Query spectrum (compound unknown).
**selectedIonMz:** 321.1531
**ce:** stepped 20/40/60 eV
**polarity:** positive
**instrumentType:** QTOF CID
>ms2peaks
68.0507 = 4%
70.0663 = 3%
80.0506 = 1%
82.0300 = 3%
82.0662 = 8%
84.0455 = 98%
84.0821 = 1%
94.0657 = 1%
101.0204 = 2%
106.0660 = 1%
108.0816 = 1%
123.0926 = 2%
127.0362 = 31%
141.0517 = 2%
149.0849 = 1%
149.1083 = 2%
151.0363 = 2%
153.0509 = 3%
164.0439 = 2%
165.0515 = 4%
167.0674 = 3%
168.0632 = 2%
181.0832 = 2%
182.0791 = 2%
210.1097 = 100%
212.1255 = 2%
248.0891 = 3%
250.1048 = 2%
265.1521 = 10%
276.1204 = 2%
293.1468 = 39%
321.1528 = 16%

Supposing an [M+H]+ ion, M works out to 321.1531 - 1.0073 = 320.1458 Da.
Elemental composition C16H18F2N4O (+3.0 ppm, RDBE 9), picked from 35 formulas within 10 ppm.
Main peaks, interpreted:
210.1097 C12H14F2N+, loss of C4H5N3O
167.0674 C10H9F2+, loss of C6H10N4O
165.0515 C10H7F2+, loss of C6H12N4O
153.0509 C9H7F2+, loss of C7H12N4O
127.0362 C7H5F2+, loss of C9H14N4O
84.0455 C4H6NO+, loss of C12H13F2N3
82.0662 C5H8N+, loss of C11H11F2N3O
70.0663 C4H8N+, loss of C12H11F2N3O
68.0507 C4H6N+, loss of C12H13F2N3O
Which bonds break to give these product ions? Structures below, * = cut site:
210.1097 *N1CCC(Cc2ccc(F)c(F)c2)CC1
127.0362 *Cc1ccc(F)c(F)c1
82.0662 *C1CCN(*)CC1
Solution: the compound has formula C16H18F2N4O and SMILES Cn1cc(C(=O)N2CCC(Cc3ccc(F)c(F)c3)CC2)nn1.
